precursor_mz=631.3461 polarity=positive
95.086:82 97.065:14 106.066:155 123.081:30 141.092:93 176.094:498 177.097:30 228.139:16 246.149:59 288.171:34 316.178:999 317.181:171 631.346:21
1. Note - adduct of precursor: [2M+H]+
2. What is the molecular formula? C16H21N5O2
3. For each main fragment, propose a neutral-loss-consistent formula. 316.178 C16H22N5O2+; 246.149 C15H20NO2+; 176.094 C8H10N5+; 141.092 C8H13O2+; 106.066 C7H8N+; 95.086 C7H11+
4. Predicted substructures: amide, benzene ring
5. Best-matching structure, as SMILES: O=C(CCC1CCOCC1)Nc1ccc(Cc2nnn[nH]2)cc1
6. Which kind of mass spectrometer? Bruker timsTOF Pro 2
7. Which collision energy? 20/40/60 eV combined
8. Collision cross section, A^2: 238.8
